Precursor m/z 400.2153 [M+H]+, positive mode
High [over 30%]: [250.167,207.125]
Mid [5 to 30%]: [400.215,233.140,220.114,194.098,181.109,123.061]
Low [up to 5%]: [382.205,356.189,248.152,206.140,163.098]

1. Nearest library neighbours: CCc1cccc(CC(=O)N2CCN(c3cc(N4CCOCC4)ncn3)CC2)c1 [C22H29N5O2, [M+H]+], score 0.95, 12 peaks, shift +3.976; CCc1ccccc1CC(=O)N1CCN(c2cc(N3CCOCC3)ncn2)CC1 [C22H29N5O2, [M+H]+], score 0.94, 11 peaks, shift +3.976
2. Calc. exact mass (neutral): 399.2071
3. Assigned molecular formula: C21H26FN5O2
4. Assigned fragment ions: 233.140 C12H17N4O+, 220.114 C13H15FNO+, 206.140 C10H16N5+, 194.098 C11H13FNO+, 123.061 C8H8F+
5. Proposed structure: Cc1ccc(F)c(CC(=O)N2CCN(c3cc(N4CCOCC4)ncn3)CC2)c1
6. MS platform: Bruker timsTOF Pro 2
7. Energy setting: 40 eV
8. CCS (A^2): 196.1
